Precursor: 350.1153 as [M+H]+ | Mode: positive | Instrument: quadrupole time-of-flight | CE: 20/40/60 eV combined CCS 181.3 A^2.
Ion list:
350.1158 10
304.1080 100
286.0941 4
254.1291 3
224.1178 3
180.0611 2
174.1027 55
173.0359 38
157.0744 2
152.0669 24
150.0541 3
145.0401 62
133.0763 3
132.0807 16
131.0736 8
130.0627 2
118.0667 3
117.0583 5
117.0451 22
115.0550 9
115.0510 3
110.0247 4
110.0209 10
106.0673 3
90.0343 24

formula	C19H15N3O4
groups	carboxylic acid; amide; benzene ring
name	2-(4-oxo-3,4-dihydrophthalazine-1-amido)-2,3-dihydro-1H-indene-2-carboxylic acid
smiles	O=C(NC1(C(=O)O)Cc2ccccc2C1)c1n[nH]c(=O)c2ccccc12
